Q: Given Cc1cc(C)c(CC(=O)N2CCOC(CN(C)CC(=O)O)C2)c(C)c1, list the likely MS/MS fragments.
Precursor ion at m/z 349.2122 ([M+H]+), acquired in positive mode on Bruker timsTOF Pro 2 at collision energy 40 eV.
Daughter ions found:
mz = [189.1241, 161.1291, 133.1017, 128.0713, 116.0711, 105.0702, 102.0549, 100.0758, 74.0600]
h = [119, 21, 999, 73, 28, 35, 136, 105, 60]
ion = ["C8H17N2O3+", "C7H17N2O2+", "C10H13+", "C6H10NO2+", "C5H10NO2+", "C8H9+", "C4H8NO2+", "C5H10NO+", "C3H8NO+"]
